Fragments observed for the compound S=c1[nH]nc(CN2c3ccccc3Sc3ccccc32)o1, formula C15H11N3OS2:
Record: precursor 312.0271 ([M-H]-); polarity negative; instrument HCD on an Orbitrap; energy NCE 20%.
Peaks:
# mz	rel_int	assignment
312.026	24	C15H10N3OS2-
280.054	16	C15H10N3OS-
113.989	100	C3H2N2OS-
57.975	100
